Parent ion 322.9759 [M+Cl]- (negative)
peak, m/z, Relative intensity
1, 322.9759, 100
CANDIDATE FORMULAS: C11H10Cl2N2O3 (-1.2 ppm), C10H2ClFN8 (-3.5 ppm), C12H5ClF4N2 (-4.3 ppm); 27 CHNOPSFCl formulas within 5 ppm
FORMULA: C11H10Cl2N2O3
INSTRUMENT: Orbitrap ID-X
COLLISION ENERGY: NCE 15
